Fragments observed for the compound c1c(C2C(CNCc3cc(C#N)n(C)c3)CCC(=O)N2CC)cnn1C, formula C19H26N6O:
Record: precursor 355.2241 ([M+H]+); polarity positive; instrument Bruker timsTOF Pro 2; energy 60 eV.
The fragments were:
77.040 8 C6H5+
80.050 7 C5H6N+
92.050 23 C6H6N+
94.065 13 C6H8N+
117.045 10 C7H5N2+
118.051 11 C7H6N2+
119.060 100 C7H7N2+
121.077 64 C7H9N2+
